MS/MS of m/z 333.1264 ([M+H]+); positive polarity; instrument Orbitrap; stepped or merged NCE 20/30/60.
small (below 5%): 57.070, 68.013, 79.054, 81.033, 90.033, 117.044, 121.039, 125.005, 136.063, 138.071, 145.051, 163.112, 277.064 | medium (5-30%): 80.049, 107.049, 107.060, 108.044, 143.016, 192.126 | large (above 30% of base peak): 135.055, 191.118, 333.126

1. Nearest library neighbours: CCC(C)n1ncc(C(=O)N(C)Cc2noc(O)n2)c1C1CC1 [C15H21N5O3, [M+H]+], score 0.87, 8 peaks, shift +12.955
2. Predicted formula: C17H20N2O3S
3. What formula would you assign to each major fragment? 192.126 C11H16N2O+, 191.118 C11H15N2O+, 135.055 C7H7N2O+
4. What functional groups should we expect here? sulfonamide; benzene ring
5. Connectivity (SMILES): CCCCOc1ccc(C=NNS(=O)(=O)c2ccccc2)cc1
